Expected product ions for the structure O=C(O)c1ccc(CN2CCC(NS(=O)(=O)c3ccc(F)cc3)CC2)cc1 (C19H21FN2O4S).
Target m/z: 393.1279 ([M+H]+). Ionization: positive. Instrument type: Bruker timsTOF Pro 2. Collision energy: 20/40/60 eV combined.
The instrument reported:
77.039/4|107.049/44|135.044/100|218.118/54|393.129/74
